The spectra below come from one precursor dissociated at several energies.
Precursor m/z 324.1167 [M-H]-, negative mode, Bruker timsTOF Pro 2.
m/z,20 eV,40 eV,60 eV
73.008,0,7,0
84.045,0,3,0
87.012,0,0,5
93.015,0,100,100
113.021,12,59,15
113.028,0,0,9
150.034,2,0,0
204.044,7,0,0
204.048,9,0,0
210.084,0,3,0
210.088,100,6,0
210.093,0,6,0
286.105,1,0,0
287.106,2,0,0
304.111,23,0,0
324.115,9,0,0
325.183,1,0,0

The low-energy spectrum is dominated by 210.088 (C9H12N3O3-), the high-energy spectrum by 93.015 (C6H2F-).
1. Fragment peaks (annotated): 304.111 C15H15FN3O3-; 210.088 C9H12N3O3-; 113.021 C6H3F2-; 93.015 C6H2F-
2. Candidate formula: C15H17F2N3O3
3. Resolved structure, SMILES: O=C1CN(C(=O)CCCNC(=O)c2ccc(F)cc2F)CCN1
